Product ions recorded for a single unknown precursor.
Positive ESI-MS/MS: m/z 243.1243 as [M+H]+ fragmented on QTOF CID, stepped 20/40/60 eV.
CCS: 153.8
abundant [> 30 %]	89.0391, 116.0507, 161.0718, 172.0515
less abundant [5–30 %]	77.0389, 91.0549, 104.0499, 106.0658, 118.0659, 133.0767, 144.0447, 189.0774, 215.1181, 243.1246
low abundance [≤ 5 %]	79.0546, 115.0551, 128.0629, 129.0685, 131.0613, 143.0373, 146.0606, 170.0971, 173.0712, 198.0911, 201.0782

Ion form [M+H]+; neutral M computed as 243.1243 - 1.0073 = 242.1170.
10 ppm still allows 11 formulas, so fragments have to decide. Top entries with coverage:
C5H16ClFN8 -0.1 ppm, 72%
C13H14N4O +1.1 ppm, 100%
C10H15FN4O2 -3.6 ppm, 47%
C13H14N4O (+1.1 ppm, RDBE 9) gives the best fit to the product ions.
Fragment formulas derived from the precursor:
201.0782 C10H9N4O+, loss of C3H6
189.0774 C9H9N4O+, loss of C4H6
172.0515 C9H6N3O+, loss of C4H9N
77.0389 C6H5+, loss of C7H10N4O; phenyl
Substructures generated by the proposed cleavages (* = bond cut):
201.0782 *CNC(=O)c1nn[nH]c1-c1ccccc1
189.0774 *NC(=O)c1nn[nH]c1-c1ccccc1
172.0515 *C(=O)c1nn[nH]c1-c1ccccc1
77.0389 *c1ccccc1
Result: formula C13H14N4O, SMILES O=C(NCC1CC1)c1nn[nH]c1-c1ccccc1
